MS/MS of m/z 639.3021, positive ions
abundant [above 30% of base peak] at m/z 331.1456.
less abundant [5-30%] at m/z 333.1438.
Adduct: [2M+Na]+
Formula: C16H24N2O2S
Instrument: Bruker timsTOF Pro 2
Collision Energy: stepped 20/40/60 eV
Ccs: 256.2
